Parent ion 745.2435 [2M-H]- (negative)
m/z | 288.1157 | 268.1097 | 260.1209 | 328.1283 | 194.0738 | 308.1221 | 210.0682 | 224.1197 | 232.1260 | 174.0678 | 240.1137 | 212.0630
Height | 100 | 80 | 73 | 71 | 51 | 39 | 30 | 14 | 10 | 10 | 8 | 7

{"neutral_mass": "373.1249", "formula": "C16H18F3N3O4", "precursor_ion": "C32H35F6N6O8-", "rdbe": "8", "smiles": "c1(C(=O)NC(c2c(C)nn(C)c2C)C(F)(F)F)cc(C(=O)O)c(CC)o1", "instrument": "Bruker timsTOF Pro 2", "collision_energy": "60 eV", "ccs": "256.6"}
